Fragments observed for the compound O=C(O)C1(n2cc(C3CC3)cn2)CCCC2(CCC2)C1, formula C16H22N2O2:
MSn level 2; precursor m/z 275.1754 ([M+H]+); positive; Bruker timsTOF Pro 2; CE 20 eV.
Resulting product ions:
79.054 = 2 = C6H7+, 93.071 = 4 = C7H9+, 109.077 = 77 = C6H9N2+, 121.102 = 16 = C9H13+, 131.087 = 2 = C10H11+, 149.097 = 5 = C10H13O+, 229.170 = 41 = C15H21N2+, 257.165 = 2 = C16H21N2O+, 275.176 = 100 = C16H23N2O2+
CCS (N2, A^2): 165.4
